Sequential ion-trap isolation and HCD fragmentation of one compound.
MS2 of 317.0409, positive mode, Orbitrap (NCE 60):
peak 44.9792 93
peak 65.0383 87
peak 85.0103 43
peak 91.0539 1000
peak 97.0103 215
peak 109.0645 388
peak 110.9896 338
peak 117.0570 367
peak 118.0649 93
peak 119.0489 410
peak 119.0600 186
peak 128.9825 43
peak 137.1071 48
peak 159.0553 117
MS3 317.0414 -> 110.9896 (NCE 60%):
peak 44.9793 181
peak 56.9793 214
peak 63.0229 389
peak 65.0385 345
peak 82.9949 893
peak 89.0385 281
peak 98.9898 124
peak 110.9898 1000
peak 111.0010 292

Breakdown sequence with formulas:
C15H13N2O2S2+ -(C10H10N2OS)-> C5H3OS+
Note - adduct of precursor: [M+H]+. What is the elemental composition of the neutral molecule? C15H12N2O2S2. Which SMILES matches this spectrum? c1csc(C(=O)CSc2nnc(-c3cccc(C)c3)o2)c1. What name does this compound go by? 2-{[5-(3-methylphenyl)-1,3,4-oxadiazol-2-yl]sulfanyl}-1-(2-thienyl)ethanone.
